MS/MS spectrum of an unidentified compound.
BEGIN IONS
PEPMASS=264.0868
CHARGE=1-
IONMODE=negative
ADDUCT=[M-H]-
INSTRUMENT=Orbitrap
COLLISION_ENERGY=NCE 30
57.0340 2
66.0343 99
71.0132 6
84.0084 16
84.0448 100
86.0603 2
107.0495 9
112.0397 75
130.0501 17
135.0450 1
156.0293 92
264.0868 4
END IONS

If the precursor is [M-H]-, then M = 264.0868 + 1.0073 = 265.0941 Da.
The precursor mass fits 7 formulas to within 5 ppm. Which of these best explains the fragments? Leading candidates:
C7H16N5O4P +0.3 ppm, 100%
C8H16ClN5O3 -0.3 ppm, 100%
C14H16FNOS +1.6 ppm, 51%
C11H17F2NO2S -2.8 ppm, 100%
C13H15NO5 -3.6 ppm, 100%
Fragment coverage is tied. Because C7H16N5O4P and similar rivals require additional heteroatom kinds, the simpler C13H15NO5 is chosen (-3.6 ppm; RDBE 7).
Fragment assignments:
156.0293 C6H6NO4-, loss of C7H8O
130.0501 C5H8NO3-, loss of C8H6O2
112.0397 C5H6NO2-, loss of C8H8O3
107.0495 C7H7O-, loss of C6H7NO4
84.0448 C4H6NO-, loss of C9H8O4
84.0084 C3H2NO2-, loss of C10H12O3
71.0132 C3H3O2-, loss of C10H11NO3
66.0343 C4H4N-, loss of C9H10O5
The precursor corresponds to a C13H15NO5 species with structure O=C(O)C1CC(O)CN1C(=O)OCc1ccccc1.
Ontology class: Organic acids and derivatives / Carboxylic acids and derivatives
